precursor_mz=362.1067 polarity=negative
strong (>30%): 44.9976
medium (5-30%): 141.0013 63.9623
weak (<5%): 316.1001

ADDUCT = [M+HCOO]-
CANDIDATE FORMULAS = C17H19NO3S (-0.2 ppm), C9H21ClFN5O2S (-1.1 ppm), C12H20ClN5OS (+2.5 ppm); 25 CHNOPSFCl formulas within 5 ppm
FORMULA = C17H19NO3S
FRAGMENTS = 316.1001 C17H18NO3S-, 141.0013 C6H5O2S-, 63.9623 O2S-
NEUTRAL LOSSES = CH2O2 (formic acid from the adduct) to 316.1001
SMILES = c1ccccc1CNC(=O)CCCS(=O)(=O)c1ccccc1
NAME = N-benzyl-4-(phenylsulfonyl)butanamide
INSTRUMENT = Orbitrap ID-X, MSn scans merged into one pseudo-MS2
COLLISION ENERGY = stepped or merged NCE 15/20/40/60
